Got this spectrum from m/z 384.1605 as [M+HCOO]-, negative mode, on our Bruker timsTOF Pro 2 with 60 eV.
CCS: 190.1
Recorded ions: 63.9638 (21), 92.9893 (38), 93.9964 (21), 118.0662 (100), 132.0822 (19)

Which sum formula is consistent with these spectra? C16H25N3O3S. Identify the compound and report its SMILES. CNS(=O)(=O)Cc1ccc(CNC(=O)NC2CCCCC2)cc1. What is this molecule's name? 1-cyclohexyl-3-({4-[(methylsulfamoyl)methyl]phenyl}methyl)urea.
